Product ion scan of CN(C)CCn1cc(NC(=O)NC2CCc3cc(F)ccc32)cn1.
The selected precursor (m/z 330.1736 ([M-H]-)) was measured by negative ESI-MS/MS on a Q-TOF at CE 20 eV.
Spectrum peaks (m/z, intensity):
{"msms": [[148.056, 100, "C9H7FN-"], [330.174, 69, "C17H21FN5O-"], [153.114, 56, "C7H13N4-"], [176.052, 16, "C10H7FNO-"], [133.044, 8, "C9H6F-"], [150.072, 3, "C9H9FN-"], [81.034, 2]]}
